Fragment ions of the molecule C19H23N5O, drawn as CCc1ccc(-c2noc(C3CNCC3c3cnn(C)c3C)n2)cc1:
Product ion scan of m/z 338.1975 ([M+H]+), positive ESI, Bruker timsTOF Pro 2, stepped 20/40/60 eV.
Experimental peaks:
# m/z|intensité %|attribution
109.0769|100|C6H9N2+
121.0769|21|C7H9N2+
138.1036|26|C7H12N3+
150.1034|82|C8H12N3+
163.0875|26|
192.1140|51|
309.1723|28|C18H21N4O+
338.1979|96|C19H24N5O+
Ion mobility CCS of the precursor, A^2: 193.7
